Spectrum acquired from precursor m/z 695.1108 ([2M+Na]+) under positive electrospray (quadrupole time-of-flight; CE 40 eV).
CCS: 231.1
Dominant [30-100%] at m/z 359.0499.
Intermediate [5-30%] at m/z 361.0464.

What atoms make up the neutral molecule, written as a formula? C15H16N2O3S2.
